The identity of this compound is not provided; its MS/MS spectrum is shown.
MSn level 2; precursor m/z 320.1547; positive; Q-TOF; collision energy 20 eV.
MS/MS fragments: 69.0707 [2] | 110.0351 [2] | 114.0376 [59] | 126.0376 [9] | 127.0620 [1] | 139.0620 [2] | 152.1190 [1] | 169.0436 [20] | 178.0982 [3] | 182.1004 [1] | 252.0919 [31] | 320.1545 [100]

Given [M+H]+, one obtains M = 320.1547 - 1.0073 = 319.1474 Da.
Filtering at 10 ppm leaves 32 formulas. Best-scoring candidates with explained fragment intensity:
C12H22FN5O2S -1.3 ppm, 76%
C15H21N5OS +2.3 ppm, 100%
C13H26N3O2PS -2.9 ppm, 74%
C14H25NO5S +6.5 ppm, 78%
C12H25N5OS2 -8.2 ppm, 74%
The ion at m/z 169.0436 discriminates the candidates: C15H21N5OS gives C7H9N2OS+, while C14H25NO5S offers no subformula.
Most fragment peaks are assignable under C15H21N5OS, so it is kept (+2.3 ppm, RDBE 8).
Peak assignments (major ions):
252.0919 C10H14N5OS+, loss of C5H8
169.0436 C7H9N2OS+, loss of C8H13N3
126.0376 C6H8NS+, loss of C9H14N4O
114.0376 C5H8NS+, loss of C10H14N4O
Candidate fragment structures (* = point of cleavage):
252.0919 *n1cc(NC(=O)NCc2sc(C)nc2C)cn1
169.0436 *C(=O)NCc1sc(C)nc1C
126.0376 *Cc1sc(C)nc1C
114.0376 *c1sc(C)nc1C
The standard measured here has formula C15H21N5OS and structure Cc1nc(C)c(CNC(=O)Nc2cnn(C(C)C3CC3)c2)s1.
